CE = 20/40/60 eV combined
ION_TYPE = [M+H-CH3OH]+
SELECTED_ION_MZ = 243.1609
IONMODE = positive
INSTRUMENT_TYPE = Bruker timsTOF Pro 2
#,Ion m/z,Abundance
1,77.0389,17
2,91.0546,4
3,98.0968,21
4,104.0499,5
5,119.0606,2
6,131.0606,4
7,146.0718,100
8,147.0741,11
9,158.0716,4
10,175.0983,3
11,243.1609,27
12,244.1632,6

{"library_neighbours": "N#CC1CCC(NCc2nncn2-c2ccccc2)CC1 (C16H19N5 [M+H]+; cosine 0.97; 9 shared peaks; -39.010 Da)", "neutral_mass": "274.1794", "formula": "C15H22N4O", "fragments": "146.0718 C8H8N3+, 98.0968 C6H12N+, 77.0389 C6H5+", "smiles": "c1(-n2cnnc2CNCC(C)(CC)OC)ccccc1"}
